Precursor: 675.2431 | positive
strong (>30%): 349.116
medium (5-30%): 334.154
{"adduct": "[2M+Na]+", "formula": "C18H18N2O4", "precursor_ion": "C36H36N4NaO8+", "instrument": "Bruker timsTOF Pro 2", "collision_energy": "20 eV", "ccs": "246.1"}
